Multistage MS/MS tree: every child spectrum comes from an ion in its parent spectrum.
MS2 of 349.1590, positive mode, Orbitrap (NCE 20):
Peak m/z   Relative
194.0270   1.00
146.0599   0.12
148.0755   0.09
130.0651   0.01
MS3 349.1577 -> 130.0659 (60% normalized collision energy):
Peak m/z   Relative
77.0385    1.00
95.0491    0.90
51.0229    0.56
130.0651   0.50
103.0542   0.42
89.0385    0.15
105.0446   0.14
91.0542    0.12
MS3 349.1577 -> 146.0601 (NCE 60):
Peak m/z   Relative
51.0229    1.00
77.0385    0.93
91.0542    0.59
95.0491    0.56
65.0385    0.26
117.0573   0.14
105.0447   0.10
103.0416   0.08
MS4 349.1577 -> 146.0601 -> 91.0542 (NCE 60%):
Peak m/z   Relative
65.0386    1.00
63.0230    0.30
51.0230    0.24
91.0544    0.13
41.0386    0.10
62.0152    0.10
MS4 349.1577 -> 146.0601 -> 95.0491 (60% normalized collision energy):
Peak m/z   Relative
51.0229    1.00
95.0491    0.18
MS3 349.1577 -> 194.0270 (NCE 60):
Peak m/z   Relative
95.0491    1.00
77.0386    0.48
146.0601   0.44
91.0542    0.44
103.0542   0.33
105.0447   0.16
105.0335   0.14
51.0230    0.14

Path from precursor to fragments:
C18H25N2O3S+ -(C9H17NO3S)-> C9H8N+
C18H25N2O3S+ -(C9H17NO)-> C9H8NO2S+
1. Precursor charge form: [M+H]+
2. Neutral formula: C18H24N2O3S
3. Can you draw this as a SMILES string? Cn1cc(S(=O)(=O)NC(=O)CCCC2CCCC2)c2ccccc21
